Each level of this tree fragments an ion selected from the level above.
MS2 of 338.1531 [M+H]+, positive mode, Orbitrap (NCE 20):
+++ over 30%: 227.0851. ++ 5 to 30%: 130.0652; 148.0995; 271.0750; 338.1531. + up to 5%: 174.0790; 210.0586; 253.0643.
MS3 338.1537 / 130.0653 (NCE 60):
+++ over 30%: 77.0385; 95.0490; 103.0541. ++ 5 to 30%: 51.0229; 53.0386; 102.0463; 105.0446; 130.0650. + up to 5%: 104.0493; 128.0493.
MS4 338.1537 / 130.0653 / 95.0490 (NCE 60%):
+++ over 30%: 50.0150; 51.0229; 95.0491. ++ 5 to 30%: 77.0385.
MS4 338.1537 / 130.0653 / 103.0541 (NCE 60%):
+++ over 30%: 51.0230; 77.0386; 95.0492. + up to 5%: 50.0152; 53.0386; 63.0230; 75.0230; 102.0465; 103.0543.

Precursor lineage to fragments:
C16H24N3O3S+, minus C7H16N2O3S gives C9H8N+, minus CHN gives C8H7+
FORMULA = C16H23N3O3S
SMILES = c1cc2c(c(NS(C)(=O)=O)c1)CCN(C(=O)NCC1CCC1)C2
NAME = N-(cyclobutylmethyl)-5-methanesulfonamido-1,2,3,4-tetrahydroisoquinoline-2-carboxamide
